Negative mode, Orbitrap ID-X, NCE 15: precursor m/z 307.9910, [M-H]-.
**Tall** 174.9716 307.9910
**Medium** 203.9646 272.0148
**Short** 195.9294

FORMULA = C11H13Cl2NO3S
SMILES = Cc1ccc(Cl)c(S(=O)(=O)NC(=O)C(C)C)c1Cl
